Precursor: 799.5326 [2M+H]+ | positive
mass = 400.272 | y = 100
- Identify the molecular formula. C22H33N5O2
- Which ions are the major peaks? 400.272 C22H34N5O2+
- MS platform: Bruker timsTOF Pro 2
- CE: 20 eV
- Collision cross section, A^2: 285.9
